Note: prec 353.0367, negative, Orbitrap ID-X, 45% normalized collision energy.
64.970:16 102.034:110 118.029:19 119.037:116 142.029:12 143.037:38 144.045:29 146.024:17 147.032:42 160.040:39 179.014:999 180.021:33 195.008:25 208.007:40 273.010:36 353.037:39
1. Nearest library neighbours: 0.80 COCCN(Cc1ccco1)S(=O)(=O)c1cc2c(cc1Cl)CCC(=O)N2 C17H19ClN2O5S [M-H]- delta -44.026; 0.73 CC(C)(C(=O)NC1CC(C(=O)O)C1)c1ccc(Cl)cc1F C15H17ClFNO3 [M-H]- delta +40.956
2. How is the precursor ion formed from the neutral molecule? [M-H]-
3. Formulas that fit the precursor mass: C14H15N2O5PS (+0.1 ppm), C15H15ClN2O4S (-0.4 ppm), C12H17F2N2O2PS2 (+0.7 ppm), C7H17Cl2FN6O3S (-1.2 ppm), C15H21Cl2FS2 (-1.7 ppm); 78 CHNOPSFCl formulas within 5 ppm
4. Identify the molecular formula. C15H15ClN2O4S
5. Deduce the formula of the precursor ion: C15H14ClN2O4S-
6. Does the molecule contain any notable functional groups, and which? lactam; sulfonamide; benzene ring; furan; aryl chloride
7. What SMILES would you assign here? CN(Cc1ccco1)S(=O)(=O)c1cc2c(cc1Cl)CCC(=O)N2
